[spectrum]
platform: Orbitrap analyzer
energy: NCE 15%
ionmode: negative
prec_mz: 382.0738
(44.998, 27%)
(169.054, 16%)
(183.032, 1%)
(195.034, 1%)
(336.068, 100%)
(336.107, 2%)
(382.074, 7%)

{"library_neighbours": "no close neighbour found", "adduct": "[M+HCOO]-", "formula": "C14H16ClN5OS", "fragments": "336.068 C14H15ClN5OS-, 169.054 C8H10ClN2-", "groups": "urea; benzene ring; aryl chloride", "smiles": "Cc1nnc(N2CC(NC(=O)NCc3ccc(Cl)cc3)C2)s1", "name": "1-[(4-Chlorophenyl)methyl]-3-[1-(5-methyl-1,3,4-thiadiazol-2-yl)azetidin-3-yl]urea"}
